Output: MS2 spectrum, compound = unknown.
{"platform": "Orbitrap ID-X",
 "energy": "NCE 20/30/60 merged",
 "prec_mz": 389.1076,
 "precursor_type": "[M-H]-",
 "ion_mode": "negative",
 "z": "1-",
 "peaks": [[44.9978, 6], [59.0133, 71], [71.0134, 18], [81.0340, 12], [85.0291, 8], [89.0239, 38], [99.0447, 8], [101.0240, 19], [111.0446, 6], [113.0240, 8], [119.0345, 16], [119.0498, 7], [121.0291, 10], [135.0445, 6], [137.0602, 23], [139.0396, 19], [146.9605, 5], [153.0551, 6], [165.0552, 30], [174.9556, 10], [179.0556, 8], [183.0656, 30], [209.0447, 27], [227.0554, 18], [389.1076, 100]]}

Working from [M-H]-: M = 389.1076 + 1.0073 = 390.1149 Da.
With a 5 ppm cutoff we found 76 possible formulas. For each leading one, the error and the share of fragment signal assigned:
C13H14N10O5 0.0 ppm, 97%
C17H23FO7S +0.1 ppm, 97%
C15H17F3N4O5 -0.6 ppm, 97%
C11H24FN4O6PS +2.7 ppm, 92%
C16H22O11 -3.4 ppm, 97%
Coverage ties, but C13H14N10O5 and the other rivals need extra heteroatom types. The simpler C16H22O11 is right (-3.4 ppm; RDBE 6).
Product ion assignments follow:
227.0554 C10H11O6-, loss of an anhydrohexose (C6H10O5)
209.0447 C10H9O5-, loss of a hexose (C6H12O6)
183.0656 C9H11O4-, loss of C7H10O7
165.0552 C9H9O3-, loss of C7H12O8
139.0396 C7H7O3-, loss of C9H14O8
137.0602 C8H9O2-, loss of C8H12O9
101.0240 C4H5O3-, loss of C12H16O8
89.0239 C3H5O3-, loss of C13H16O8
59.0133 C2H3O2-, loss of C14H18O9; acetate or sugar cross-ring ion
Pieces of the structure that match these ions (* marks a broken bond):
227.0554 *OC1OC=C(C(=O)O)C2C(O)C=C(CO)C12
209.0447 *C1OC=C(C(=O)O)C2C(O)C=C(CO)C12
165.0552 *C1=COC(*)C2C(CO)=CC(O)C12
101.0240 *C(O)C(O)C(*)CO
Pretty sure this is Deacetylasperulosidic acid, C16H22O11, SMILES O=C(O)C1=COC(OC2OC(CO)C(O)C(O)C2O)C2C(CO)=CC(O)C12.
Chemical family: Lipids and lipid-like molecules > Prenol lipids > Terpene glycosides
Which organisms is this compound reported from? Paederia scandens, Paederia foetida, Morinda citrifolia, Galium mollugo, among others
